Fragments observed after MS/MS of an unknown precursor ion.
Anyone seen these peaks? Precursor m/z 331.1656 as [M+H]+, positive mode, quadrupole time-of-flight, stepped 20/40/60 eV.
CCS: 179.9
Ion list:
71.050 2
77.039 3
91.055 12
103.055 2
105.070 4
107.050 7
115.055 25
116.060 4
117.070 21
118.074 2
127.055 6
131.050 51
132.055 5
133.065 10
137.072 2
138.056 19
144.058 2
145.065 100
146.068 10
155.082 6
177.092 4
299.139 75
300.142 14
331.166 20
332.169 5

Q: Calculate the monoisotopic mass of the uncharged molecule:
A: 330.1580
Q: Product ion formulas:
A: 299.139 C17H19N2O3+; 145.065 C10H9O+; 131.050 C9H7O+
Q: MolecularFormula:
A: C18H22N2O4
Q: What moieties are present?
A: amide, methoxy, benzene ring
Q: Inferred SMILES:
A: CCCc1cc(C(=O)NC2(COC)COc3ccccc3C2)no1
